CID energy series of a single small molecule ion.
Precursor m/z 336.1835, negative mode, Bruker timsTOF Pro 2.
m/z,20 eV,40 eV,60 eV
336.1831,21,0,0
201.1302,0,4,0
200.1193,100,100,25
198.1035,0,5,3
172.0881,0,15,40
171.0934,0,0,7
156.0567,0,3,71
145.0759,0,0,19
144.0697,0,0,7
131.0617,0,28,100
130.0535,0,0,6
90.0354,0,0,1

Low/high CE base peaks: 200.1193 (C12H14N3-) / 131.0617 (C8H7N2-).
ADDUCT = [M-H]-
FRAGMENTS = 200.1193 C12H14N3-; 172.0881 C10H10N3-; 156.0567 C9H6N3-; 145.0759 C9H9N2-; 131.0617 C8H7N2-
FORMULA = C19H23N5O
SMILES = N1(C(=O)Cc2c(C)n[nH]c2C)CCCC1c1nc2cc(C)ccc2[nH]1
